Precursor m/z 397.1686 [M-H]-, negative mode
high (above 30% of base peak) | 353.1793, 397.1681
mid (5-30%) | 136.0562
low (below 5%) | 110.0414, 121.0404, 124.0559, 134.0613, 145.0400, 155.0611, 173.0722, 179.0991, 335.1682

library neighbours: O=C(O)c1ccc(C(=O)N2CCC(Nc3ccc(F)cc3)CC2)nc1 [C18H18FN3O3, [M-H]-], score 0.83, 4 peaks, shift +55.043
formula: C21H23FN4O3
groups: carboxylic acid, amide, tertiary amine, aniline nitrogen, benzene ring, pyridine, piperazine
smiles: O=C(O)c1ccc(C(=O)NC2(CN3CCN(c4ccc(F)cc4)CC3)CC2)nc1
instrument: Bruker timsTOF Pro 2
collision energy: stepped 20/40/60 eV
ccs: 204.8
